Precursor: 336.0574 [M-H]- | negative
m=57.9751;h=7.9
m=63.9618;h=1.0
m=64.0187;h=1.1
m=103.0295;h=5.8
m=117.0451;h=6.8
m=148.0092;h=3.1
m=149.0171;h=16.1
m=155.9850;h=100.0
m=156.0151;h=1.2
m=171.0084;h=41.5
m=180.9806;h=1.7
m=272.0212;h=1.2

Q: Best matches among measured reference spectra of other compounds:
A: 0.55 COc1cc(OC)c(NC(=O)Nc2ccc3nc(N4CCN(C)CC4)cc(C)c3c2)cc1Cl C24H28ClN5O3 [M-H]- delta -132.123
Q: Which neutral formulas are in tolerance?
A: C11H14F3N5S2 (+1.2 ppm), C15H16ClN3O2S (-1.5 ppm), C10H16ClF4N3OS (+2.4 ppm); 46 CHNOPSFCl formulas within 5 ppm
Q: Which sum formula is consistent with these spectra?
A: C15H16ClN3O2S
Q: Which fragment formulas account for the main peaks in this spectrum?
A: 171.0084 C7H6ClNO2-; 149.0171 C7H5N2S-; 57.9751 CNS-
Q: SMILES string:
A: COc1cc(NC(=S)NCc2cccnc2)c(OC)cc1Cl
Q: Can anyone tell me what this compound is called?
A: 1-(4-chloro-2,5-dimethoxyphenyl)-3-(pyridin-3-ylmethyl)thiourea
Q: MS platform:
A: Orbitrap ID-X
Q: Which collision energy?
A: NCE 60%
